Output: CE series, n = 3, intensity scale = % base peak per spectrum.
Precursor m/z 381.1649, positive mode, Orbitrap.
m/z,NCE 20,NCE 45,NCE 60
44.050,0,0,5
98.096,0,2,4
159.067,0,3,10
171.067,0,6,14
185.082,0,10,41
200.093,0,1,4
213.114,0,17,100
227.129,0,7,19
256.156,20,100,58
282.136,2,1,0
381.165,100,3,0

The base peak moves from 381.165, C17H20F3N6O+, at the lowest energy to 213.114, C12H13N4+, at the highest.
- How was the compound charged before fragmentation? [M+H]+
- For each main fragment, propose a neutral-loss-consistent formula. 256.156 C14H18N5+; 227.129 C13H15N4+; 213.114 C12H13N4+; 185.082 C10H9N4+; 171.067 C9H7N4+; 159.067 C8H7N4+
- From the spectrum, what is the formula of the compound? C17H19F3N6O
- Top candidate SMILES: CCC1CN(C(=O)NCC(F)(F)F)CC1c1cnc2cnc3[nH]ccc3n12
- Name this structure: Upadacitinib
